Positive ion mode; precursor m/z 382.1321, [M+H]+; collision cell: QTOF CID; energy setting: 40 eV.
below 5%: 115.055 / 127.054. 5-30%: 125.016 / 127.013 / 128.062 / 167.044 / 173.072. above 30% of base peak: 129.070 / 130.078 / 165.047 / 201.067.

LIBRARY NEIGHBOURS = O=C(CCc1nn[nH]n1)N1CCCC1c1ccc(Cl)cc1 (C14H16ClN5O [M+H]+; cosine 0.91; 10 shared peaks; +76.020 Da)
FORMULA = C21H20ClN3O2
FRAGMENTS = 201.067 C11H9N2O2+, 165.047 C10H10Cl+, 130.078 C10H10+, 129.070 C10H9+, 125.016 C7H6Cl+
DIAGNOSTIC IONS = 125.016 = chlorobenzyl
RDBE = 13
SMILES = C1(C(NC(=O)CCc2nc3ccccc3c(=O)[nH]2)c2ccc(Cl)cc2)CC1
